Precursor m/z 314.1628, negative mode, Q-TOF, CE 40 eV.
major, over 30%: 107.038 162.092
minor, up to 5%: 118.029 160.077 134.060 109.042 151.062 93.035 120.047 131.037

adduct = [M-H]-
neutral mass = 315.1695
formula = C16H21N5O2
precursor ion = C16H20N5O2-
fragments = 162.092 C10H12NO-, 160.077 C10H10NO-, 118.029 C7H4NO-, 107.038 C4H3N4-
rdbe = 9
smiles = CCC1CN(C(=O)Cn2nnnc2C(C)C)c2ccccc2O1
name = 1-(2-ethyl-3,4-dihydro-2H-1,4-benzoxazin-4-yl)-2-[5-(propan-2-yl)-1H-1,2,3,4-tetrazol-1-yl]ethan-1-one
